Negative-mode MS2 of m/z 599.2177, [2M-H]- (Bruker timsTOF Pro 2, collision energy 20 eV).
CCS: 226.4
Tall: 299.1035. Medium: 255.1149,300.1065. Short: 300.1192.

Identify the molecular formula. C16H16N2O4. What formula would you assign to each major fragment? 299.1035 C16H15N2O4-, 255.1149 C15H15N2O2-. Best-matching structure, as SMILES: Cc1cnc(C(=O)N2CCc3occc3C2C(=O)O)cc1C.
